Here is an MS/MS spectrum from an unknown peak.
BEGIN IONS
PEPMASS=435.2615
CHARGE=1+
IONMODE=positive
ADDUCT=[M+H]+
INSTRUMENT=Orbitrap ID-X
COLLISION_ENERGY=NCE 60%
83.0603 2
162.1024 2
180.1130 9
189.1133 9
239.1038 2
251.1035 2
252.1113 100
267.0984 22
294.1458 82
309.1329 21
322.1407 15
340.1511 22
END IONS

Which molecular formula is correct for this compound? C23H30N8O. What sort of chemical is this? Diazinanes / Piperazines. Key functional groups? amide, secondary amine, pyridine, piperazine, pyrimidine. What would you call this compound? Ribociclib. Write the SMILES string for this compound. CN(C)C(=O)c1cc2cnc(Nc3ccc(N4CCNCC4)cn3)nc2n1C1CCCC1.
